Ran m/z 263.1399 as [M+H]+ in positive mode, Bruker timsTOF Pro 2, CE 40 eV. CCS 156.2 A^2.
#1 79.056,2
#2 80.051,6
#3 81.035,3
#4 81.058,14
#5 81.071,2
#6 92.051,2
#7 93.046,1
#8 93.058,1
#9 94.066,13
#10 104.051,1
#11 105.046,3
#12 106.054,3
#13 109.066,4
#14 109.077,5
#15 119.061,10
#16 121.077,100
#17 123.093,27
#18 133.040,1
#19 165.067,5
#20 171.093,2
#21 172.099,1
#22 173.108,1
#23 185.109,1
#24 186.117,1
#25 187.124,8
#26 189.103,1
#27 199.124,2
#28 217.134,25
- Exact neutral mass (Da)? 262.1317
- Which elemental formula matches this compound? C14H18N2O3
- Label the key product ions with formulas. 217.134 C13H17N2O+; 123.093 C7H11N2+; 121.077 C7H9N2+; 94.066 C6H8N+; 81.058 C5H7N+
- Parent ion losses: CH2O2 (formic acid (or H2O + CO)) to 217.134
- Structure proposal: O=C(O)c1cccc(N2CCCC3(CCOC3)C2)n1
